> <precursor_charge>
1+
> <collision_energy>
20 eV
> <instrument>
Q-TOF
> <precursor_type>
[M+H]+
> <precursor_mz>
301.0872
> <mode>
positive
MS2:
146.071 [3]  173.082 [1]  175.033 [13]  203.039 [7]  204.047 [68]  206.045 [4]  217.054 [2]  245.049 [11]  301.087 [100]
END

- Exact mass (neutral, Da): 300.0793
- Formula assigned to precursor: C13H13N6OS+
- Major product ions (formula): 203.039 C9H7N4S+
- What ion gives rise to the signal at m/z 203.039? C9H7N4S+
- How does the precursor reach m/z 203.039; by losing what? C4H6N2O
- From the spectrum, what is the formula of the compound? C13H12N6OS
- How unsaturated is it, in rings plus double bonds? 11
- Annotated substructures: thioether, benzene ring, imidazole
- Give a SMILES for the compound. Cc1noc(CSc2nnc3n(C)c4ccccc4n23)n1
